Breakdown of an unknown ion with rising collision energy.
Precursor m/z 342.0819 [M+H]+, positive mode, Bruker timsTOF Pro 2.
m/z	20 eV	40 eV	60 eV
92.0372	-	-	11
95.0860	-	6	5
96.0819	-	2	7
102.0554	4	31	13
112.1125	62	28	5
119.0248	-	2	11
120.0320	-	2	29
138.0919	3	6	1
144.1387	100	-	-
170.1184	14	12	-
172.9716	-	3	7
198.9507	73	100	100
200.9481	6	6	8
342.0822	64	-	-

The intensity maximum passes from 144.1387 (C8H18NO+) at low energy to 198.9507 (C6H4BrN2O+) at high energy.
FORMULA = C14H20BrN3O2
SMILES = COC1(C)CCCN(C(=O)Nc2ccncc2Br)CC1
